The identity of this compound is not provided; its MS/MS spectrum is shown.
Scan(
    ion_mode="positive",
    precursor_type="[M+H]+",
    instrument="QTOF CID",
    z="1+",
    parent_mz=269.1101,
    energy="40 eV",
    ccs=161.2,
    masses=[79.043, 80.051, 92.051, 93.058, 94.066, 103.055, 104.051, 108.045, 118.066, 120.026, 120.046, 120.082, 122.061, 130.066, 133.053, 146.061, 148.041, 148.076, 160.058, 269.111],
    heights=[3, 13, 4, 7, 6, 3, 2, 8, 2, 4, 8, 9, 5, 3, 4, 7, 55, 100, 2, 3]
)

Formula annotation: C13H14F2N2O2
Give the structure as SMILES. FC1(F)CN(C(=O)C2CCOC2c2ccncc2)C1
